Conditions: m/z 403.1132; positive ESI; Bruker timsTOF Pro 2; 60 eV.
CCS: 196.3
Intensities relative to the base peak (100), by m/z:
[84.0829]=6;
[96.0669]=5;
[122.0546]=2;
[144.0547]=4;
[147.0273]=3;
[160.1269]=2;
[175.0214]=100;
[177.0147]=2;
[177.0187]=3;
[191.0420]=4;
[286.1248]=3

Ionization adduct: [M+Na]+. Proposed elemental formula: C18H24N2O3S2. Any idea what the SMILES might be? Cc1ccc2sc(C(=O)N3CCCCC3CCNS(C)(=O)=O)cc2c1.
